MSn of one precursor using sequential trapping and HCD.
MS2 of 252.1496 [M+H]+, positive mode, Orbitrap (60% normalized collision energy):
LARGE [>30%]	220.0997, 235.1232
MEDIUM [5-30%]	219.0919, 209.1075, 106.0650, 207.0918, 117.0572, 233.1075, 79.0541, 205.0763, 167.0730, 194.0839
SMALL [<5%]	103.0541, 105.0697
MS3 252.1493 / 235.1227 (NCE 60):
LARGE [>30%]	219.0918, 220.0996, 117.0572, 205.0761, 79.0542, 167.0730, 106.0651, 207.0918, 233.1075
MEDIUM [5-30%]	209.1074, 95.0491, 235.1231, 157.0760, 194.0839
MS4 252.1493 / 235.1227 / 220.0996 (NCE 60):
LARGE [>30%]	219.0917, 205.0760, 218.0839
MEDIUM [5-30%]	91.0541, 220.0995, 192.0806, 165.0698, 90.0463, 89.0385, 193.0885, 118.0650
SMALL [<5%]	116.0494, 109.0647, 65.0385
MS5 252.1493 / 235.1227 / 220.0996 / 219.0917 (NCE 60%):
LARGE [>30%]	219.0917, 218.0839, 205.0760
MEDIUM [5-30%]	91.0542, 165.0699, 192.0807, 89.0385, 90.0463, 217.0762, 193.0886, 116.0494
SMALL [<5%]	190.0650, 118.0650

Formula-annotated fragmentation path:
C16H18N3+, minus H3N gives C16H15N2+, minus CH3 gives C15H12N2+, minus H gives C15H11N2+
FORMULA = C16H17N3
SMILES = NC(C)c1nc2cccc(C)c2n1-c1ccccc1
NAME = (R)-1-(7-METHYL-1-PHENYL-1H-BENZO[D]IMIDAZOL-2-YL)ETHANAMINE
